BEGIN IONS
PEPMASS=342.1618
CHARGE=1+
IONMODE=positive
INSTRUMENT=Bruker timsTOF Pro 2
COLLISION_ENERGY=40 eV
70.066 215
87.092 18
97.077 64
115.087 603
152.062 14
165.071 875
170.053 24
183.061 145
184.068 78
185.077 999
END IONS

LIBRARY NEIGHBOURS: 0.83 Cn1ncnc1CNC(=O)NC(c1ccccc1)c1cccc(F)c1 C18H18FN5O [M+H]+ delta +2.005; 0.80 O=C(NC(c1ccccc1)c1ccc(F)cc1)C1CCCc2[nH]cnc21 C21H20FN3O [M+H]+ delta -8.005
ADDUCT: [M+H]+
CANDIDATE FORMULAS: C19H20FN3O2 (+1.7 ppm), C16H24ClF4N (+3.5 ppm), C9H21F2N9OS (-3.7 ppm), C22H19N3O (+5.0 ppm); 44 CHNOPSFCl formulas within 10 ppm
FORMULA: C19H20FN3O2
PRECURSOR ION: C19H21FN3O2+
FRAGMENTS: 185.077 C13H10F+; 184.068 C13H9F+; 183.061 C13H8F+; 115.087 C5H11N2O+; 97.077 C5H9N2+; 70.066 C4H8N+
SMILES: O=C(NC1CCCNC1=O)NC(c1ccccc1)c1cccc(F)c1
